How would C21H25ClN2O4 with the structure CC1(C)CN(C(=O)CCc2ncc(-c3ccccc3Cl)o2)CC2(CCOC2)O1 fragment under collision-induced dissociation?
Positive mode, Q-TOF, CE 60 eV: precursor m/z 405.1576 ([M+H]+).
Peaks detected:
Tall, over 30% at m/z 137.016, 192.022 [C10H7ClNO+].
Medium, 5 to 30% at m/z 139.002, 151.032, 234.032 [C12H9ClNO2+].
Short, up to 5% at m/z 101.039, 102.047, 115.055, 116.063, 206.037 [C11H9ClNO+].
Collision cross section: 201.7
